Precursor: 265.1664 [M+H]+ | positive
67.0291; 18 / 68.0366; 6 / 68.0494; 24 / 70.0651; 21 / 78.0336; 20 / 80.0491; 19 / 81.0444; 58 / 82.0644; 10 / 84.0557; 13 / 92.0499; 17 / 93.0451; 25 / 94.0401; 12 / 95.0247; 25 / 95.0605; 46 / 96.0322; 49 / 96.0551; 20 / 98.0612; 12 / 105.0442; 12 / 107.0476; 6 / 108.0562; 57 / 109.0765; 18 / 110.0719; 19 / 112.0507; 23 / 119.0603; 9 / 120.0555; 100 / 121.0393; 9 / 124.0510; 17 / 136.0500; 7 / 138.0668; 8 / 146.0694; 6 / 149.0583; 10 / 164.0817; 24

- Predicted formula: C13H20N4O2
- Assign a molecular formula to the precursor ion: C13H21N4O2+
- Major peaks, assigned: 120.0555 C6H6N3+; 108.0562 C5H6N3+; 96.0322 C4H4N2O+; 95.0605 C5H7N2+; 81.0444 C4H5N2+
- Indicative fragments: 70.0651 = pyrrolinium (proline/pyrrolidine immonium)
- Structural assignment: CC(C)COc1cncc(NCC2CCC(=O)N2)n1
- What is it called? 5-({[6-(2-methylpropoxy)pyrazin-2-yl]amino}methyl)pyrrolidin-2-one
- MS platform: Bruker timsTOF Pro 2
- CE: 60 eV
- Collision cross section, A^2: 166.9
